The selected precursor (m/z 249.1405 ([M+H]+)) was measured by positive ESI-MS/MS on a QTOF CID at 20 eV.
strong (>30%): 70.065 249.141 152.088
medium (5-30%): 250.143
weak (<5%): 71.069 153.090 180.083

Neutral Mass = 248.1325
Formula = C14H17FN2O
Fragments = 180.083 C10H11FNO+; 152.088 C9H11FN+; 70.065 C4H8N+
Diagnostic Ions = 70.065 = pyrrolinium (proline/pyrrolidine immonium)
Smiles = O=C(C1CCCN1)N1CCc2cc(F)ccc2C1
